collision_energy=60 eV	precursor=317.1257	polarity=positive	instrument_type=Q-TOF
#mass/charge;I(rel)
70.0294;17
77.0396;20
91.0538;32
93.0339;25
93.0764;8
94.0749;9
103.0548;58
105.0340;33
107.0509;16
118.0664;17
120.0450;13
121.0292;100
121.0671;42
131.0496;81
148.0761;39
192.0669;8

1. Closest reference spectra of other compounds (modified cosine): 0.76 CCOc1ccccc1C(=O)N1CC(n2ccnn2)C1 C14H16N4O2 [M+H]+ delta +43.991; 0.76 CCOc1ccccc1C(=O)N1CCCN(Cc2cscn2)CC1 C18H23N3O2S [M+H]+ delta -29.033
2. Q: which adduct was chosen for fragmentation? [M+H]+
3. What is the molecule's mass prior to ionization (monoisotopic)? 316.1172
4. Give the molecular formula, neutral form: C15H16N4O4
5. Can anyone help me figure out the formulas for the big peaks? 148.0761 C9H10NO+, 131.0496 C9H7O+, 121.0671 C8H9O+, 121.0292 C7H5O2+, 103.0548 C8H7+
6. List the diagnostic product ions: 91.0538 = benzyl/tropylium, 77.0396 = phenyl
7. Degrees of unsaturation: 10
8. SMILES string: C(=O)(CCn1ccnn1)N1CCOc2ccccc2C1C(=O)O
